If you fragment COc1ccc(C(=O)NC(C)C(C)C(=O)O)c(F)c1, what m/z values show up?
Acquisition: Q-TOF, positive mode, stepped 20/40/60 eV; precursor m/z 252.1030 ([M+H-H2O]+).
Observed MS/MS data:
75.023 3 C6H3+
77.039 4 C6H5+
82.022 4 C5H3F+
83.049 7 C5H7O+
95.029 11 C6H4F+
110.017 13 C6H3FO+
153.035 100 C8H6FO2+
196.077 7 C10H11FNO2+
252.103 3 C13H15FNO3+
